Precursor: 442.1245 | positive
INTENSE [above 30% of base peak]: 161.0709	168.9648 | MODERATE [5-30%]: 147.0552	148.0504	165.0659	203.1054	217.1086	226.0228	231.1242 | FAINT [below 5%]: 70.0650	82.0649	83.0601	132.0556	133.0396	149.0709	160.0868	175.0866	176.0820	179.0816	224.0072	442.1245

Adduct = [M+H]+
Neutral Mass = 441.1164
Formula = C21H24BrN5O
Fragments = 231.1242 C12H15N4O+; 168.9648 C7H6Br+; 148.0504 C7H6N3O+
Smiles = CCc1noc(-c2cccnc2N2CCCN(Cc3ccc(Br)cc3)CC2)n1
Name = 1-[(4-BROMOPHENYL)METHYL]-4-[3-(3-ETHYL-1,2,4-OXADIAZOL-5-YL)PYRIDIN-2-YL]-1,4-DIAZEPANE
Instrument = Orbitrap ID-X
Collision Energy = NCE 45%
